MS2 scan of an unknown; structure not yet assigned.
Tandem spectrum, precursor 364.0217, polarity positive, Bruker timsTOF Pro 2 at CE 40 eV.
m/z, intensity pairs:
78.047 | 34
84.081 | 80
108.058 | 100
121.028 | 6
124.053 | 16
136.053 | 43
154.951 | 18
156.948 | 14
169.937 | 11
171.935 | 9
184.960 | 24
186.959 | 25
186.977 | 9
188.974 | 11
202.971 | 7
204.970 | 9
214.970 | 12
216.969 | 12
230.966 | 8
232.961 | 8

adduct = [M+H]+
formula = C13H18BrNO4S
groups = methoxy, sulfonamide, benzene ring, piperidine, aryl bromide
smiles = COc1cc(S(=O)(=O)N2CCCCC2)c(OC)cc1Br
name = 1-(4-bromo-2,5-dimethoxybenzenesulfonyl)piperidine
